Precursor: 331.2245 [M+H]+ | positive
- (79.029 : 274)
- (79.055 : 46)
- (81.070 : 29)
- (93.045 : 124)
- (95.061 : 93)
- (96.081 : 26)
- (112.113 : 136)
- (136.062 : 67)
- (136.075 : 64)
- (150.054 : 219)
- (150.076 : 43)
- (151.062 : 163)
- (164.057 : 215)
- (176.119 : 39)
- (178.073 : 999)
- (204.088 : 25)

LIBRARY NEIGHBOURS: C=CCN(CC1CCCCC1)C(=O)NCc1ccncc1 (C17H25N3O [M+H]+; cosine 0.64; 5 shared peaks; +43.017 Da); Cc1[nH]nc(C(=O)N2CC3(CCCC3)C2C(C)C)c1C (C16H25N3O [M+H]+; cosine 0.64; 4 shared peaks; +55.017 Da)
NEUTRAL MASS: 330.2168
FORMULA: C17H26N6O
SMILES: O=c1[nH]nc2ccc(N3CCCC(CN4CCCCCC4)C3)nn12
NAME: 6-{3-[(azepan-1-yl)methyl]piperidin-1-yl}-2H,3H-[1,2,4]triazolo[4,3-b]pyridazin-3-one
INSTRUMENT: Bruker timsTOF Pro 2
COLLISION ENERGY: 60 eV
CCS: 174.3
